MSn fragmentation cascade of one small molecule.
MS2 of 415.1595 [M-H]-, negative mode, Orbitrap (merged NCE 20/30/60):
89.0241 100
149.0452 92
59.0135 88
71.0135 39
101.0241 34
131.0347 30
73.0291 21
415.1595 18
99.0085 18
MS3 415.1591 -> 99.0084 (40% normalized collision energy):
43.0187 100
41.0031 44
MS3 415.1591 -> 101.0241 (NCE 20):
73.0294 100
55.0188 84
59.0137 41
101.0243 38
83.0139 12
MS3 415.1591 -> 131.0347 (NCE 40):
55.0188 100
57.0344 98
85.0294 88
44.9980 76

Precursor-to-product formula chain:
C19H27O10- -(C15H24O7)-> C4H3O3-
C19H27O10- -(C15H22O7)-> C4H5O3-
C19H27O10- -(C14H20O6)-> C5H7O4-
Question: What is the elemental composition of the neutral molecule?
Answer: C19H28O10
Question: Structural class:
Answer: Organooxygen compounds / Carbohydrates and carbohydrate conjugates
Question: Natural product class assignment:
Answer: Shikimates and Phenylpropanoids; Phenylethanoids (C6-C2)
Question: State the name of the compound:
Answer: Icariside D1
Question: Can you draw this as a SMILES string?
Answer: OCC1(O)COC(OCC2OC(OCCc3ccccc3)C(O)C(O)C2O)C1O
Question: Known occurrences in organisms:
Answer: Atractylodes lancea, Atractylodes japonica, Helichrysum arenarium
